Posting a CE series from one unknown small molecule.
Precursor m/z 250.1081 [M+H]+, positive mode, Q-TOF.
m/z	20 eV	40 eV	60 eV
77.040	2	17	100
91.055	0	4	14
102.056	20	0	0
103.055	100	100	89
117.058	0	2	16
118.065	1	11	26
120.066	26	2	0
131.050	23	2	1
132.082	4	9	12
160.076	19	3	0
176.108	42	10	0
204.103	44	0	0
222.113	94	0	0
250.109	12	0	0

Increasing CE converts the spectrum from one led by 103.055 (C8H7+) to one led by 77.040 (C6H5+).
fragments	222.113 C12H16NO3+; 204.103 C12H14NO2+; 176.108 C11H14NO+; 160.076 C10H10NO+; 132.082 C9H10N+; 131.050 C9H7O+; 120.066 C4H10NO3+; 118.065 C8H8N+
formula	C13H15NO4
smiles	CC(O)(CNC(=O)C1Cc2ccccc21)C(=O)O
name	3-({bicyclo[4.2.0]octa-1,3,5-trien-7-yl}formamido)-2-hydroxy-2-methylpropanoic acid
